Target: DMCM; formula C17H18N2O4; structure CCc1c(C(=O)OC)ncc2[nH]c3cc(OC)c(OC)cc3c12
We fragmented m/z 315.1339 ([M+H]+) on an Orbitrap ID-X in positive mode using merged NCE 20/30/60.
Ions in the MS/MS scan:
(182.0842 3) "C12H10N2+"|(194.0841 4) "C13H10N2+"|(209.0715 3) "C13H9N2O+"|(210.0792 4) "C13H10N2O+"|(211.0870 36) "C13H11N2O+"|(224.0950 4) "C14H12N2O+"|(239.0822 67) "C14H11N2O2+"|(240.0899 9) "C14H12N2O2+"|(255.1132 100) "C15H15N2O2+"|(283.1086 2) "C16H15N2O3+"|(301.1191 22) "C16H17N2O4+"|(315.1349 5) "C17H19N2O4+"
